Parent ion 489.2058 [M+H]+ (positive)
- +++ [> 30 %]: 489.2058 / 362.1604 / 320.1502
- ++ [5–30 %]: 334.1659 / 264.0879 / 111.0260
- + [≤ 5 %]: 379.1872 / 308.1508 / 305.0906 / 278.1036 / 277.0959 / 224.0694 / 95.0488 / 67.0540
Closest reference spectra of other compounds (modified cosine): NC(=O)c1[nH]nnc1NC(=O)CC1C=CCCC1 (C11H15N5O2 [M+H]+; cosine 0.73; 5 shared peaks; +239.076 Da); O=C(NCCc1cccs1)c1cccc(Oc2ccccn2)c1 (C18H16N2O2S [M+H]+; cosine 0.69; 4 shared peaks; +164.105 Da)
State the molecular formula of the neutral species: C26H28N6O2S
Fragment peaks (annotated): 362.1604 C20H20N5O2+, 334.1659 C19H20N5O+, 320.1502 C18H18N5O+, 264.0879 C14H10N5O+, 111.0260 C6H7S+
Output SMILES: CCCCOc1ccc(-c2cc3c4nnc(CCC(=O)NCCc5cccs5)n4ccn3n2)cc1
Which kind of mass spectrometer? Orbitrap ID-X
Which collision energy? stepped or merged NCE 20/45/60
